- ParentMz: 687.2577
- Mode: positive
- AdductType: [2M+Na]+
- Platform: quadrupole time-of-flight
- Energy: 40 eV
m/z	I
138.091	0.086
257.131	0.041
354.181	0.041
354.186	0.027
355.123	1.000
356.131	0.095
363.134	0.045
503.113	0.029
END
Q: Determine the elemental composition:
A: C18H18F2N2O2
Q: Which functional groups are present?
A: amide, benzene ring, aryl fluoride
Q: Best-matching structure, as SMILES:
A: CC(NC(=O)CNC(=O)Cc1cccc(F)c1)c1ccc(F)cc1
